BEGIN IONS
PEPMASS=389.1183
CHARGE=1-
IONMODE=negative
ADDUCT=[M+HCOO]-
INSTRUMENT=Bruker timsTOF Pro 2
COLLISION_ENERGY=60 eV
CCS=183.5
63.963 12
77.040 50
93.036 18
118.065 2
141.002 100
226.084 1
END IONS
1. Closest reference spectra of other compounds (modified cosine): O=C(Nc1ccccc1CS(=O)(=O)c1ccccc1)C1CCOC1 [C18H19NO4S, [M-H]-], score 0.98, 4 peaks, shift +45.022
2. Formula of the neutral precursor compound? C18H20N2O3S
3. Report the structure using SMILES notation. O=C(CNc1cccc(CS(=O)(=O)c2ccccc2)c1)NC1CC1
